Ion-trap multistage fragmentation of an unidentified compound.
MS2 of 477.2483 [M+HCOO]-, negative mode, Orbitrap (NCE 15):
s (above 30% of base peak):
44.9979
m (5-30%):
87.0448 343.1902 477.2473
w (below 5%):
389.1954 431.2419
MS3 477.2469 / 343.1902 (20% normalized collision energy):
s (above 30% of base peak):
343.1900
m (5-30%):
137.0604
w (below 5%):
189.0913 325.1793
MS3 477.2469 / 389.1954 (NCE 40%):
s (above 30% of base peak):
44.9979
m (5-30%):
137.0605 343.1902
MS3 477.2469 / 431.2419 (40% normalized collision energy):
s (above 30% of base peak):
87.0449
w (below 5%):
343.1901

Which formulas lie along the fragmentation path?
C26H37O8-, minus C5H10O4 gives C21H27O4-
C26H37O8-, minus C4H8O2 gives C22H29O6-
C26H37O8-, minus CH2O2 gives C25H35O6-
{"formula": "C25H36O6", "smiles": "CCCC(=O)OC1(C(=O)CO)CCC2C3CCC4=CC(=O)CCC4(C)C3C(O)CC21C", "name": "hydrocortisone butyrate"}
